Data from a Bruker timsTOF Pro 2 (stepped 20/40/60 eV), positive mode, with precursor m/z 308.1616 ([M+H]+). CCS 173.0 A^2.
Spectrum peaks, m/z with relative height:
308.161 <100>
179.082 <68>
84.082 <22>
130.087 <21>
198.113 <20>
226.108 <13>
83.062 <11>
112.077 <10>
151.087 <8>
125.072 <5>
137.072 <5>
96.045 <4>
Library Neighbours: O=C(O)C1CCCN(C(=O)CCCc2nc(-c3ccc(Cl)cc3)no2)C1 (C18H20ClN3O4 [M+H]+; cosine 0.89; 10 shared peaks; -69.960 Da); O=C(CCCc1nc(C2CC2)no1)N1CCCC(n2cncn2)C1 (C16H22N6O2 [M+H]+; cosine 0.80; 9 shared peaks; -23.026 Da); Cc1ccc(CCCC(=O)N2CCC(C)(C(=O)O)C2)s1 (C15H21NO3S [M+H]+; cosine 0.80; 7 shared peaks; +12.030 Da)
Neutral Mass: 307.1532
Candidate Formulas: C15H21N3O4 (+3.6 ppm), C16H22FN3S (+8.1 ppm), C12H22F5NO2 (-8.9 ppm), C20H21NO2 (-9.5 ppm), C11H23FN5O2P (-9.8 ppm); 24 CHNOPSFCl formulas within 10 ppm
Formula: C15H21N3O4
Fragments: 198.113 C10H16NO3+, 179.082 C9H11N2O2+, 151.087 C8H11N2O+, 130.087 C6H12NO2+, 125.072 C6H9N2O+, 112.077 C6H10NO+, 84.082 C5H10N+, 83.062 C4H7N2+
Smiles: CC1(C(=O)O)CCN(C(=O)CCCc2nc(C3CC3)no2)C1
